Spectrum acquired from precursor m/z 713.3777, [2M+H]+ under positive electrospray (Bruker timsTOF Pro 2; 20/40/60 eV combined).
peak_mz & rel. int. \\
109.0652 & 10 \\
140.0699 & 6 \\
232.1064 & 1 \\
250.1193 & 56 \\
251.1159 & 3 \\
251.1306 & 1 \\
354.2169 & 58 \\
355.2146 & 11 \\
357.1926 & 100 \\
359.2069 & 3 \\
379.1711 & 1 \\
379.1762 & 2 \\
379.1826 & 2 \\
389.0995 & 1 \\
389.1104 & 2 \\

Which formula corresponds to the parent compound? C19H24N4O3. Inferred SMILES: CC1=C(C(=O)N2CC(N3CC(c4nc(C5CC5)no4)CC3=O)C2)CCC1. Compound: 4-(3-cyclopropyl-1,2,4-oxadiazol-5-yl)-1-[1-(2-methylcyclopent-1-ene-1-carbonyl)azetidin-3-yl]pyrrolidin-2-one.
